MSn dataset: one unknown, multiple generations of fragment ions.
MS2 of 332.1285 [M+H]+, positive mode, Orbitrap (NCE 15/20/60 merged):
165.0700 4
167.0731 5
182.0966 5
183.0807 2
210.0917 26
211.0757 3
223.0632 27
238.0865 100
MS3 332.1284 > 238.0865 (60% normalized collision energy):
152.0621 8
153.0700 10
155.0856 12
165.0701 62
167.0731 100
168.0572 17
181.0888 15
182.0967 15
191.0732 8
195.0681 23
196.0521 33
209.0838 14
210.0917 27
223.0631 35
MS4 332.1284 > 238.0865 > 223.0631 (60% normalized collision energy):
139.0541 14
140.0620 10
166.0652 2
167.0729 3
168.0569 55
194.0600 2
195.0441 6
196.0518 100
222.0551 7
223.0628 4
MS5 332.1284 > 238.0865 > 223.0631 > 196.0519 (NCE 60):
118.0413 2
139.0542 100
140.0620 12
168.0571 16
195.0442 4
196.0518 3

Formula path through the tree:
C21H18NO3+ -(C6H6O)-> C15H12NO2+ -(CH3)-> C14H9NO2+ -(CHN)-> C13H8O2+
Formula: C21H17NO3
Smiles: c1ccc2c(c1C)NC(=O)C2(c1ccc(O)cc1)c1ccc(O)cc1
Name: BHPI
